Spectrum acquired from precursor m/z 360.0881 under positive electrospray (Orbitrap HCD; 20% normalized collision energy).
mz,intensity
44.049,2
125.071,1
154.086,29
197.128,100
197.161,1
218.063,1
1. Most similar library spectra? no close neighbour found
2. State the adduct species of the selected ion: [M+H]+
3. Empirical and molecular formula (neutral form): C15H19Cl2N3O3
4. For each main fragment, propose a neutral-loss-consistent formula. 197.128 C10H17N2O2+, 154.086 C8H12NO2+
5. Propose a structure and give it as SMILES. CN1CC(C(=O)NC(C)(C)COc2ncc(Cl)cc2Cl)CC1=O
